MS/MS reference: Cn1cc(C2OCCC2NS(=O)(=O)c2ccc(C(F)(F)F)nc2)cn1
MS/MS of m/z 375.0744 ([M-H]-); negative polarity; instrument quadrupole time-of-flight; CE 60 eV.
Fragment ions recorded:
MAJOR, > 30 %: 146.0226 [C6H3F3N-] | MODERATE, 5–30 %: 68.9958 [CF3-]	141.0272	161.0334	162.0171 | MINOR, ≤ 5 %: 81.0453 [C4H5N2-]	142.0100	209.9836
CCS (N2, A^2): 177.1
